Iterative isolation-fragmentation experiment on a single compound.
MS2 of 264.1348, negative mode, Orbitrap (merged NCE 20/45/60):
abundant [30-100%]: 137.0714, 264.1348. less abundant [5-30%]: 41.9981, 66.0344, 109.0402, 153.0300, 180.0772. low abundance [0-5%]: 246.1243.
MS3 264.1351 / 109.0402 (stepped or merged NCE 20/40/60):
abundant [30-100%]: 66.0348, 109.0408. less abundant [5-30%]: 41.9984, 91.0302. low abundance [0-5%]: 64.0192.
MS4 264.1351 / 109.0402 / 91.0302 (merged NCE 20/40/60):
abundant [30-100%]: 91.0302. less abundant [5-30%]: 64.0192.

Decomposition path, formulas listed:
C13H18N3O3-, minus C8H13NO2 gives C5H5N2O-, minus H2O gives C5H3N2-
{"adduct": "[M-H]-", "formula": "C13H19N3O3", "name": "N2-[(1-hydroxycyclopentyl)methyl]-N2-methyl-1H-pyrrole-2,4-dicarboxamide", "smiles": "CN(CC1(O)CCCC1)C(=O)c1cc(C(N)=O)c[nH]1"}
